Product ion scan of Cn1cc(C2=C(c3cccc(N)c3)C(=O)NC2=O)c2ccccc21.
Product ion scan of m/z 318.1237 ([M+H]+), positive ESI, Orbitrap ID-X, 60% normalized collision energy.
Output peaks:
{"mz": [106.0650,116.0494,130.0651,144.0444,158.0601,169.0765,206.0968,230.0962,231.0933,232.1002,245.1078,246.1156,247.1231,257.0964,285.0910,286.0988],
 "intensity": [31,16,46,57,23,16,66,25,40,100,28,35,35,21,21,46],
 "assignment": ["","C8H6N+","C9H8N+","C9H6NO+","","C11H9N2+","","C17H12N+","","C16H12N2+","C17H13N2+","C17H14N2+","C17H15N2+","","C18H11N3O+","C18H12N3O+"]}
